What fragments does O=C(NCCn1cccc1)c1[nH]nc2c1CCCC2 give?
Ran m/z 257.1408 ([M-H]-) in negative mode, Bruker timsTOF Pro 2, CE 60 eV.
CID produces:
mz,intensity
66.036,100
93.046,15
117.045,17
118.041,2
119.061,53
121.077,24
146.075,2
CCS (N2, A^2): 168.5
